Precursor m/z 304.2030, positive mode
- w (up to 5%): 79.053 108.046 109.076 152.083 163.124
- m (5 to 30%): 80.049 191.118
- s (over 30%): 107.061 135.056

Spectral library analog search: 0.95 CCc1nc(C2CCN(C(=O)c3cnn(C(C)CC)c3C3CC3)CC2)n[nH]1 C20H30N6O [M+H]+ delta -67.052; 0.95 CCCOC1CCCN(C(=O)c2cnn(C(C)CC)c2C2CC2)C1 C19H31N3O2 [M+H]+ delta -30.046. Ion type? [M+H-H2O]+. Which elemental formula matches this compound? C17H27N3O3. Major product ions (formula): 191.118 C11H15N2O+, 135.056 C7H7N2O+, 107.061 C6H7N2+. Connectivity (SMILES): CCC(C)n1ncc(C(=O)NCC2(O)CCOCC2)c1C1CC1. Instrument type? Bruker timsTOF Pro 2. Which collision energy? 40 eV. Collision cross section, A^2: 176.1.
